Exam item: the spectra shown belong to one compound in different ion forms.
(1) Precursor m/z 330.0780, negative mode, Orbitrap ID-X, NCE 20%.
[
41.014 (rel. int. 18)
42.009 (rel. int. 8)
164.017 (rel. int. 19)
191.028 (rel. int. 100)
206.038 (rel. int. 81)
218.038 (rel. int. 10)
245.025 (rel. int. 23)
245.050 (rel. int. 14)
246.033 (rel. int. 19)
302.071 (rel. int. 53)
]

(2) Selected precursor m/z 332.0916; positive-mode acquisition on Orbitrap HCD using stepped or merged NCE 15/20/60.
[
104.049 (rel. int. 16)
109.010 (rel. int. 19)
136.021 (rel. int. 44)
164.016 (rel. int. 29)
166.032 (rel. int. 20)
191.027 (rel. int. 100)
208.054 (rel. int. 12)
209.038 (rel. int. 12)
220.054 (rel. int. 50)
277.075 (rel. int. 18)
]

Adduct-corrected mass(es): 331.0853 from 330.0780 as [M-H]-; 331.0843 from 332.0916 as [M+H]+.
Q: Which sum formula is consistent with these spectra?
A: C13H13N7O2S
Q: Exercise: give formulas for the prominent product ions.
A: from the [M+H]+ precursor, 220.054 C10H10N3OS+; 208.054 C9H10N3OS+; 166.032 C8H8NOS+; 164.016 C8H6NOS+; 136.021 C7H6NS+
Q: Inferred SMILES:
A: Cc1noc(CNC(=O)c2c(-n3cnnn3)sc3c2CCC3)n1
